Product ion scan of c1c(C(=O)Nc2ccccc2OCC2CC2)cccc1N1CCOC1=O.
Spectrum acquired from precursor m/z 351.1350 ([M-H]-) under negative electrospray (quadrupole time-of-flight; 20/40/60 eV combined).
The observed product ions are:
- DOMINANT (>30%): 351.1358 296.0813 134.0252
- INTERMEDIATE (5-30%): 235.0878
